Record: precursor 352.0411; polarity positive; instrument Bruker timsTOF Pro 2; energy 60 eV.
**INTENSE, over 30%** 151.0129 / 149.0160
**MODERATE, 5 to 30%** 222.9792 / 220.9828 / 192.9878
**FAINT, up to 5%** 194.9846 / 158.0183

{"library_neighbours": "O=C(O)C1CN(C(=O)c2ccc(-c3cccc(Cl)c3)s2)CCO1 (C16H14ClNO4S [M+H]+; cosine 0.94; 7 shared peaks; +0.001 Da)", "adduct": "[M+H]+", "candidate_formulas": "C15H6FN7OS (-0.1 ppm), C16H14ClNO4S (+1.8 ppm), C12H7F2N7O2S (-3.4 ppm), C14H10FN3O5S (+3.7 ppm); 118 CHNOPSFCl formulas within 10 ppm", "formula": "C16H14ClNO4S", "fragments": "220.9828 C11H6ClOS+; 192.9878 C10H6ClS+", "smiles": "O=C(O)C1CN(C(=O)c2ccc(-c3ccc(Cl)cc3)s2)CCO1"}
